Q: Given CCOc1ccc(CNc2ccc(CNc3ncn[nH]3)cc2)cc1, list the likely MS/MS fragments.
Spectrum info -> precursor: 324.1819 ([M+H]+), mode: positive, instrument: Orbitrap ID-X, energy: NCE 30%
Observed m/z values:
s (above 30% of base peak) | 135.0800 [C9H11O+]
m (5-30%) | 107.0487 [C7H7O+], 240.1384 [C16H18NO+]
w (below 5%) | 106.0647 [C7H8N+]
